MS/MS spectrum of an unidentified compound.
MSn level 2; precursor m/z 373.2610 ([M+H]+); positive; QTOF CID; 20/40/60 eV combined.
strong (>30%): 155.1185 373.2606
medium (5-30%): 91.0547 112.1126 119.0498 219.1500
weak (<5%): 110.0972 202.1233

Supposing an [M+H]+ ion, M works out to 373.2610 - 1.0073 = 372.2537 Da.
Got 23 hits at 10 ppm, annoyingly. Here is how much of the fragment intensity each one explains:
C18H33FN4O3 +0.1 ppm, 85%
C21H32N4O2 +3.2 ppm, 100%
C14H29FN10O +7.4 ppm, 99%
We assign C21H32N4O2, which fits the MS/MS peaks best (+3.2 ppm; RDBE = 8).
The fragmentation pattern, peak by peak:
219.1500 C13H19N2O+, loss of C8H14N2O
155.1185 C8H15N2O+, loss of C13H18N2O
119.0498 C8H7O+, loss of C13H26N4O
112.1126 C7H14N+, loss of C14H19N3O2
91.0547 C7H7+, loss of C14H26N4O2
Assigned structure Cc1ccc(C(=O)N2CCC(NC(=O)NCC3CCN(C)CC3)CC2)cc1; molecular formula C21H32N4O2.
